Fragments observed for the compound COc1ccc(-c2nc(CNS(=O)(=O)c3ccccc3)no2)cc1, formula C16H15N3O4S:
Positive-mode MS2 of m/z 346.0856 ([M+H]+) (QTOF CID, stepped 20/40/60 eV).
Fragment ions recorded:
strong (>30%): 77.040 [C6H5+] 128.050 135.045 141.001 [C6H5O2S+] 170.028 [C7H8NO2S+] 346.087 [C16H16N3O4S+]
medium (5-30%): 107.050 [C7H7O+] 159.069 177.067 [C9H9N2O2+] 205.085 328.076 [C16H14N3O3S+]
weak (<5%): 92.026 101.040 156.045 173.072 [C10H9N2O+] 189.066 [C10H9N2O2+] 228.054 257.093
CCS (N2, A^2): 177.6
